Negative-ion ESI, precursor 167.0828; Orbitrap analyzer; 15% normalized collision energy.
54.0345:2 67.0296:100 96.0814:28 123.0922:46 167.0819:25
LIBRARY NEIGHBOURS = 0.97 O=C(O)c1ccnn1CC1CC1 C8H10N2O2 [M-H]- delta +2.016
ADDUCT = [M-H]-
CANDIDATE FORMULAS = C8H12N2O2 (+1.2 ppm)
FORMULA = C8H12N2O2
FRAGMENTS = 123.0922 C7H11N2-, 67.0296 C3H3N2-
SMILES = c1cnn(CC(C)C)c1C(=O)O
NAME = 1-ISOBUTYL-1H-PYRAZOLE-5-CARBOXYLIC ACID
